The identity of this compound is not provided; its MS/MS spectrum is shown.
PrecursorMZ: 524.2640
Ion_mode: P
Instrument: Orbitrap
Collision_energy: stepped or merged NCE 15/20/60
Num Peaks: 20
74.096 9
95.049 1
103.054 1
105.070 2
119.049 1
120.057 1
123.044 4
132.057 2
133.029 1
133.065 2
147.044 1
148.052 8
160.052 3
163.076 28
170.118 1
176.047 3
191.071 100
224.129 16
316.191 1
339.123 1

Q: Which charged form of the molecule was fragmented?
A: [M+H]+
Q: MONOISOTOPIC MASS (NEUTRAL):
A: 523.2570
Q: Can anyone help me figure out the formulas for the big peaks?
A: 224.129 C12H18NO3+; 191.071 C11H11O3+; 176.047 C10H8O3+; 163.076 C10H11O2+; 160.052 C10H8O2+; 148.052 C9H8O2+; 123.044 C7H7O2+; 74.096 C4H12N+
Q: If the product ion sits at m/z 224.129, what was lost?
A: C18H20O4
Q: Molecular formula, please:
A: C30H37NO7
Q: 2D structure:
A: CCN(CC)C(=O)CC(C)(C(=O)C=Cc1ccc(OC)c(OC)c1)C(=O)C=Cc1ccc(OC)c(OC)c1
Q: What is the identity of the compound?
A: TML-6
